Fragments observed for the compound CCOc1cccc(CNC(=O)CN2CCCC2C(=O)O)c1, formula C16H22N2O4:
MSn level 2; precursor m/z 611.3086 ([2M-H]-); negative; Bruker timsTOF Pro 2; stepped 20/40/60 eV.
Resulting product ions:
> 30 %	305.149 [C16H21N2O4-]
5–30 %	114.055 [C5H8NO2-]	126.055 [C6H8NO2-]	259.110 [C14H15N2O3-]	261.162 [C15H21N2O2-]
≤ 5 %	287.142 [C16H19N2O3-]
